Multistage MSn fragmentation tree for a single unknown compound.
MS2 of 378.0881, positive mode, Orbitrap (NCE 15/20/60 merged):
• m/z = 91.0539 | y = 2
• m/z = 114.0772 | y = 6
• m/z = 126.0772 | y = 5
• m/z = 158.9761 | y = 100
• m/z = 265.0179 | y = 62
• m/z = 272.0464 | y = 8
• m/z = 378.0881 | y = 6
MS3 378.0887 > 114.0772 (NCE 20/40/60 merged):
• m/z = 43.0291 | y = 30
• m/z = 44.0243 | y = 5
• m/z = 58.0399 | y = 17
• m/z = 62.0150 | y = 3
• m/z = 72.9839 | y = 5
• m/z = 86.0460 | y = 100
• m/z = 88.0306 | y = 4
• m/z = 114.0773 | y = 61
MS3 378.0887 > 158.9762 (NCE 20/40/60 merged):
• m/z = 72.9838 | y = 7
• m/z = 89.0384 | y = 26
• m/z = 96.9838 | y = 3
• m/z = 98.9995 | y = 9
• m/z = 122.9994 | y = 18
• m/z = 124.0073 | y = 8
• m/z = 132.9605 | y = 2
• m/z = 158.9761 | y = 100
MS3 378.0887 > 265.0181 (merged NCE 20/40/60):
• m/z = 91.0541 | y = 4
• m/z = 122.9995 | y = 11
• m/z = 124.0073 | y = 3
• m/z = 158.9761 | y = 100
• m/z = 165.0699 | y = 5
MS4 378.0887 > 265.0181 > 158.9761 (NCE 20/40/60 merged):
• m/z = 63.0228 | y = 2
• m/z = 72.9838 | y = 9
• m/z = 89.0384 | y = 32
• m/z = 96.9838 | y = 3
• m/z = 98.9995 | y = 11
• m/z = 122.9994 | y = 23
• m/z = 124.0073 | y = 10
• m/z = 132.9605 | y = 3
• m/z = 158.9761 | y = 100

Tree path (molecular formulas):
C17H18Cl2N5O+ -(C14H10Cl2O)-> C3H8N5+
C17H18Cl2N5O+ -(C10H13N5O)-> C7H5Cl2+
C17H18Cl2N5O+ -(C3H7N5)-> C14H11Cl2O+ -(C7H6O)-> C7H5Cl2+
{"adduct": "[M+H]+", "formula": "C17H17Cl2N5O", "name": "N-{2-[(2,4-dichlorobenzyl)oxy]benzyl}-2-ethyl-2H-tetrazol-5-amine", "smiles": "CCn1nnc(NCc2ccccc2OCc2ccc(Cl)cc2Cl)n1"}
